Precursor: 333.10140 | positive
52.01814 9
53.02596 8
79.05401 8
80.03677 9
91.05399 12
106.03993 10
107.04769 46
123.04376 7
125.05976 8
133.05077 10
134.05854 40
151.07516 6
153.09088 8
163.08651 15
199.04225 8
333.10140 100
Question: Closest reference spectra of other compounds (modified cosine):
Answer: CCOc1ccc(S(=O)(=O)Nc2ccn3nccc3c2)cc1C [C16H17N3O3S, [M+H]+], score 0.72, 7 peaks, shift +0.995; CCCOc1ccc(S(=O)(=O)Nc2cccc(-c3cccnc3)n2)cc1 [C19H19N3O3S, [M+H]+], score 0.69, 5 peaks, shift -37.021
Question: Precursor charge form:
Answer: [M+H]+
Question: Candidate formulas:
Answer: C15H16N4O3S (-0.6 ppm), C18H12F4N2 (+1.4 ppm), C9H22Cl2N6OS (-3.5 ppm); 40 CHNOPSFCl formulas within 5 ppm
Question: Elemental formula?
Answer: C15H16N4O3S
Question: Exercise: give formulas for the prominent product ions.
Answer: 199.04225 C9H11O3S+; 134.05854 C6H6N4+; 133.05077 C6H5N4+; 91.05399 C7H7+; 79.05401 C6H7+
Question: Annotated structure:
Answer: CCOc1ccc(S(=O)(=O)Nc2cnc3ccnn3c2)cc1C
Question: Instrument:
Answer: Orbitrap ID-X, MSn scans merged into one pseudo-MS2
Question: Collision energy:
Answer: stepped or merged NCE 20/40/45/60
